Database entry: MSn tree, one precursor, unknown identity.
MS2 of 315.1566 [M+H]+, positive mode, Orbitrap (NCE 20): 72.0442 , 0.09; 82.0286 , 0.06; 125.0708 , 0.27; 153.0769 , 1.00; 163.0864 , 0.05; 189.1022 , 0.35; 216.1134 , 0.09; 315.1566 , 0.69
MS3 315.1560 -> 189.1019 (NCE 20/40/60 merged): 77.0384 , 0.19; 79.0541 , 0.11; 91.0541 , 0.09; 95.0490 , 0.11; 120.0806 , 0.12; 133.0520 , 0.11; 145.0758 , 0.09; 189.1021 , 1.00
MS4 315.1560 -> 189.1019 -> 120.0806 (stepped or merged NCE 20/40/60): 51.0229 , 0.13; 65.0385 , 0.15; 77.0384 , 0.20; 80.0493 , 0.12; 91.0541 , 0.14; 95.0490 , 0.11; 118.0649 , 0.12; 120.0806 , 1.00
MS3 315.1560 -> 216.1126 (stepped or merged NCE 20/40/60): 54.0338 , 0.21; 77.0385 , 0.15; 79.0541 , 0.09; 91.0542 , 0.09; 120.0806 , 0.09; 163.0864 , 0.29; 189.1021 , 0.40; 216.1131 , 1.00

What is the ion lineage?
C15H19N6O2+ -(C4H6N4O)-> C11H13N2O+
C15H19N6O2+ -(C3H5N3O)-> C12H14N3O+
{"formula": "C15H18N6O2", "smiles": "Cc1nn(CCNC(=O)c2cn(C)nn2)c(C)c1-c1ccco1"}
